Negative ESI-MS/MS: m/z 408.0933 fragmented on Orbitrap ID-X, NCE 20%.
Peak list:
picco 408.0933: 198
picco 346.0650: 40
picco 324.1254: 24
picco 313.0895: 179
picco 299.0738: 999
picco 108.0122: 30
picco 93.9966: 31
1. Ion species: [M-H]-
2. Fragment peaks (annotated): 346.0650 C16H13FN3O3S-; 313.0895 C16H11F2N4O-; 108.0122 C2H6NO2S-; 93.9966 CH4NO2S-
3. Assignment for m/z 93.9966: CH4NO2S-
4. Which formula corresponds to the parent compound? C17H17F2N5O3S
5. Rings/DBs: 11
6. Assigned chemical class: Anilides
7. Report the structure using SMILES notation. CN1C(N)=NC(C)(c2cc(NC(=O)c3ccc(F)cn3)ccc2F)CS1(=O)=O
8. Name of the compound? Verubecestat
